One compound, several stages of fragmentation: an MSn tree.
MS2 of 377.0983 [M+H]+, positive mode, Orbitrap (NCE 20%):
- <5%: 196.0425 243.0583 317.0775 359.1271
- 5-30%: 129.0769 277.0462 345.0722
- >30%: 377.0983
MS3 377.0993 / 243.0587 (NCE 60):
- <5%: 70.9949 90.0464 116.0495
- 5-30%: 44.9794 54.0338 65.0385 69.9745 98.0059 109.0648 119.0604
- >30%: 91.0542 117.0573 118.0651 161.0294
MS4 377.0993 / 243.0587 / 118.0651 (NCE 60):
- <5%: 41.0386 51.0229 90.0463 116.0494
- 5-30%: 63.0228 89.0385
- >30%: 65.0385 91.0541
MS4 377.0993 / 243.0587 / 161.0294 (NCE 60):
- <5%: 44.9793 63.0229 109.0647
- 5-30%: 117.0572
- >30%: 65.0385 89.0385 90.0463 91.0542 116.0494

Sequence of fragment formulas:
C18H21N2O3S2+, minus C5H10O2S gives C13H11N2OS+
Best-fit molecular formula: C18H20N2O3S2. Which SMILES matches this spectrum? CCC(Sc1nc2c(c(=O)n1-c1ccc(C)cc1)SCC2)C(=O)OC.
